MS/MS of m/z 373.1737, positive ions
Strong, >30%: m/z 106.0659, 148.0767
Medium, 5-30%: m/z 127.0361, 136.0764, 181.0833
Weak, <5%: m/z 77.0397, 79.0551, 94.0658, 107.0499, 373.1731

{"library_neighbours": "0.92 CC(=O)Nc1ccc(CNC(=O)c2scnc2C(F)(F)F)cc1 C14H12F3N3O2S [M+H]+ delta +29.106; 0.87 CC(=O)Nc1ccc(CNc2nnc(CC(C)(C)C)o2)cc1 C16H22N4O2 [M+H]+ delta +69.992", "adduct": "[M+H]+", "formula": "C21H22F2N2O2", "smiles": "C(C)(=O)Nc1ccc(CNC(=O)C2(c3cc(F)cc(F)c3)CCCC2)cc1", "name": "1-(3,5-difluorophenyl)-N-[(4-acetamidophenyl)methyl]cyclopentane-1-carboxamide", "instrument": "Bruker timsTOF Pro 2", "collision_energy": "20/40/60 eV combined"}
